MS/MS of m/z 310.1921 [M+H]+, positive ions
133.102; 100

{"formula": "C19H23N3O", "groups": "nitrile, benzene ring", "smiles": "c1(C)cc(C)c(Cn2nc(CC)c(CC)c(C#N)c2=O)c(C)c1", "instrument": "Bruker timsTOF Pro 2", "collision_energy": "20 eV", "ccs": "261.5"}
